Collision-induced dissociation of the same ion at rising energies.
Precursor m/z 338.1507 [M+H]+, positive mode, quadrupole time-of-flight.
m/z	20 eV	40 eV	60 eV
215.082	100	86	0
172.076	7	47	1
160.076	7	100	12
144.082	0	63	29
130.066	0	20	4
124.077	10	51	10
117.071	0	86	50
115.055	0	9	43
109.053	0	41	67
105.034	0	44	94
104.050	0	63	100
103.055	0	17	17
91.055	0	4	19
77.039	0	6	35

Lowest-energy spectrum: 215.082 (C12H11N2O2+) on top. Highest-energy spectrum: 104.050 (C7H6N+) on top.
{"fragments": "215.082 C12H11N2O2+, 172.076 C11H10NO+, 160.076 C10H10NO+, 144.082 C10H10N+, 130.066 C9H8N+, 124.077 C7H10NO+, 109.053 C6H7NO+, 105.034 C7H5O+", "formula": "C19H19N3O3", "smiles": "c1(OC)ccccc1NC(=O)NCCc1coc(-c2ccccc2)n1", "name": "1-(2-methoxyphenyl)-3-[2-(2-phenyl-1,3-oxazol-4-yl)ethyl]urea"}
